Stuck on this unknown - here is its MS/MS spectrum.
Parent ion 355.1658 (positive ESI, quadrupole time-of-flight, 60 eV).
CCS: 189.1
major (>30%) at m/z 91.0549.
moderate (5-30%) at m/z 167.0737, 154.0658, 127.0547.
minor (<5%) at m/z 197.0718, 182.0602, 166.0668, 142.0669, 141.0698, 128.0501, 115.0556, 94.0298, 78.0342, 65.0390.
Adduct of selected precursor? [M+H]+. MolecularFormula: C20H22N2O4. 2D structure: N(Cc1ccccc1)(CC1CCOCC1)C(=O)c1ccnc(C(=O)O)c1.
